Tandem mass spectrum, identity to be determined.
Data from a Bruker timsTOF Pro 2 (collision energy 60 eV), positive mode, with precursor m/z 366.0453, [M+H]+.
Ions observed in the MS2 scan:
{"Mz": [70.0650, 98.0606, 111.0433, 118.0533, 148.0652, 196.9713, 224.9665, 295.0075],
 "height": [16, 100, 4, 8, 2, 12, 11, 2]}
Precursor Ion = C15H17BrN3O3+
Fragments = 224.9665 C8H6BrN2O+; 196.9713 C7H6BrN2+; 118.0533 C7H6N2+; 98.0606 C5H8NO+; 70.0650 C4H8N+
Formula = C15H16BrN3O3
Rdbe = 9
Smiles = CC(=O)N1CCC(C(=O)N2CC(=O)Nc3ccc(Br)cc32)C1
Name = 4-(1-acetylpyrrolidine-3-carbonyl)-6-bromo-1,2,3,4-tetrahydroquinoxalin-2-one
